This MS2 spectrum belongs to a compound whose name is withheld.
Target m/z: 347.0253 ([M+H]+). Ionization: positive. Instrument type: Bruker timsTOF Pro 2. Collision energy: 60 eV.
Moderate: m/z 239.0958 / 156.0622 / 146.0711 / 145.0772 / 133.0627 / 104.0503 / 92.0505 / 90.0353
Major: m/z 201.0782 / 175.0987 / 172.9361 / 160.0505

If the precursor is [M+H]+, then M = 347.0253 - 1.0073 = 346.0180 Da.
Allowing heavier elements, C13H11BrN6O fits at +0.7 ppm (RDBE 11).
Consistent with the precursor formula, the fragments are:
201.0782 C10H9N4O+, loss of C3H3BrN2
175.0987 C9H11N4+, loss of C4HBrN2O
172.9361 C4H2BrN2O+, loss of C9H10N4
146.0711 C8H8N3+, loss of C5H4BrN3O
104.0503 C7H6N+, loss of C6H6BrN5O
92.0505 C6H6N+, loss of C7H6BrN5O
90.0353 C6H4N+, loss of C7H8BrN5O
Rough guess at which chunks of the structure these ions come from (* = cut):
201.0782 *C(=O)Nc1cccc(-c2nncn2C)c1
175.0987 *Nc1cccc(-c2nncn2C)c1
172.9361 *C(=O)c1[nH]ncc1Br
146.0711 *c1cccc(-c2nncn2*)c1
Assigned: 4-bromo-N-[3-(4-methyl-4H-1,2,4-triazol-3-yl)phenyl]-1H-pyrazole-5-carboxamide / C13H11BrN6O / C(=O)(Nc1cccc(-c2nncn2C)c1)c1[nH]ncc1Br
